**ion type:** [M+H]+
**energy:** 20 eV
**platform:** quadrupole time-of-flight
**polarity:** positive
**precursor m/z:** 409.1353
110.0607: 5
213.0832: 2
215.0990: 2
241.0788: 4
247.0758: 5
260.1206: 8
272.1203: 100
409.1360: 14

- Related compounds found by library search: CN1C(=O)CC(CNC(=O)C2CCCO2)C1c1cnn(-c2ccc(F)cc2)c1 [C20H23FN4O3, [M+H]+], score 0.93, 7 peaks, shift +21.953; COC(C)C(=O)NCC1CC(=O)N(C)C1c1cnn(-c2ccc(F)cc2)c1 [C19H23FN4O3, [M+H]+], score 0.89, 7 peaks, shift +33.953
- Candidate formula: C18H21FN4O4S
- Major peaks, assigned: 272.1203 C15H15FN3O+
- Functional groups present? amide; lactam; sulfone; benzene ring; pyrazole; aryl fluoride
- What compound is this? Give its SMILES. CN1C(=O)CC(CNC(=O)CS(C)(=O)=O)C1c1cnn(-c2ccc(F)cc2)c1
